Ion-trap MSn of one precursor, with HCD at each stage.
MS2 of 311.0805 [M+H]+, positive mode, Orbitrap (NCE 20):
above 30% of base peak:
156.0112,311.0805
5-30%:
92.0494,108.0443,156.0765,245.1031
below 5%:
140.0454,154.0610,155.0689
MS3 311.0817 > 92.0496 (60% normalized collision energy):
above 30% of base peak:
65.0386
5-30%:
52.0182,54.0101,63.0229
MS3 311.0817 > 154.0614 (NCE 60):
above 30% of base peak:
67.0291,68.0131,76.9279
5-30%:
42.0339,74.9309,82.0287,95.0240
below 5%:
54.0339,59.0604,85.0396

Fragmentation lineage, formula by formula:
C12H15N4O4S+ -(C6H9N3O4S)-> C6H6N+
C12H15N4O4S+ -(C6H7NO2S)-> C6H8N3O2+
formula: C12H14N4O4S
class: Benzenesulfonamides
name: Sulfadoxine
smiles: COc1ncnc(NS(=O)(=O)c2ccc(N)cc2)c1OC
